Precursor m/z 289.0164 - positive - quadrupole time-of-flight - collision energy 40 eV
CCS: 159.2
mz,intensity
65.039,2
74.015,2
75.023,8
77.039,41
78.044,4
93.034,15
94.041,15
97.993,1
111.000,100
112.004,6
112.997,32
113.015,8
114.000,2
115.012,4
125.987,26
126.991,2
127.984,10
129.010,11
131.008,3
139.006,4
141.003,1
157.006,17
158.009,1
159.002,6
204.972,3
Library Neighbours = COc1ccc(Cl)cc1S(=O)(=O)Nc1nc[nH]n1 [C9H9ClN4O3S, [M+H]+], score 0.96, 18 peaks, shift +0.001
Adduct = [M+H]+
Formula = C9H9ClN4O3S
Fragments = 129.010 C6H6ClO+; 111.000 C6H4Cl+; 93.034 C6H5O+; 77.039 C6H5+; 75.023 C6H3+
Diagnostic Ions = 77.039 = phenyl
Smiles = COc1cc(Cl)ccc1S(=O)(=O)Nc1nnc[nH]1
